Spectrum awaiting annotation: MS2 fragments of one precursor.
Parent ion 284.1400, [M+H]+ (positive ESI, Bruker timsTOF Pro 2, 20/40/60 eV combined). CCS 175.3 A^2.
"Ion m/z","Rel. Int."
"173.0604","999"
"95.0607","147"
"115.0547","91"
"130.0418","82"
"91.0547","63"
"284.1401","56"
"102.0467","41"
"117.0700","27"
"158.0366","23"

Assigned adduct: [M+H]+. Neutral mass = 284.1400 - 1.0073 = 283.1327 Da.
20 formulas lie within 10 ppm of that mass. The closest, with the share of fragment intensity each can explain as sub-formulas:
C9H17N9S -0.1 ppm, 94%
C11H20F3N3S -1.0 ppm, 81%
C8H19ClFN7O +1.3 ppm, 79%
C7H19FN7O2P +1.9 ppm, 94%
C16H17N3O2 +2.3 ppm, 100%
Fragment-based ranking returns C16H17N3O2; error = +2.3 ppm, RDBE = 10.
So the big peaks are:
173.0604 C11H9O2+, loss of C5H9N3
115.0547 C9H7+, loss of C7H11N3O2
102.0467 C8H6+, loss of C8H12N3O2
95.0607 C5H7N2+, loss of C11H11NO2
91.0547 C7H7+, loss of C9H11N3O2; benzyl/tropylium
Fragment-to-structure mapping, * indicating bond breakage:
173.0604 *C(=O)c1coc2ccc(CC)cc12
95.0607 *CCc1cn[nH]c1
Compound: CCc1ccc2occ(C(=O)NCCc3cn[nH]c3)c2c1; Formula: C16H17N3O2
Closely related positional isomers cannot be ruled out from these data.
